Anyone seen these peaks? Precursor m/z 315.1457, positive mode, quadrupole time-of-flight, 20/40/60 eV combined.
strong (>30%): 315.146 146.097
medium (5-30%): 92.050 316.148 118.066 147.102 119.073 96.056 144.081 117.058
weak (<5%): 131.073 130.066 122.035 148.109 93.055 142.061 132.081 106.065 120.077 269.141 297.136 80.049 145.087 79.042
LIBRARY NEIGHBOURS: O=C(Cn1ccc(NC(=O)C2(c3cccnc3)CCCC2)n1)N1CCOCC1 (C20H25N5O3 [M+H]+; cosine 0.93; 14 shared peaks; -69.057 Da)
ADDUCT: [M+H]+
NEUTRAL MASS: 314.1379
CANDIDATE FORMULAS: C16H18N4O3 (+1.7 ppm), C13H22ClF3N2O (+3.7 ppm), C10H19N8O2P (+5.0 ppm); 41 CHNOPSFCl formulas within 10 ppm
FORMULA: C16H18N4O3
RDBE: 10
GROUPS: carboxylic acid; amide; pyridine; pyrazole
SMILES: N(C(=O)C1(c2cccnc2)CCCC1)c1ccn(CC(=O)O)n1
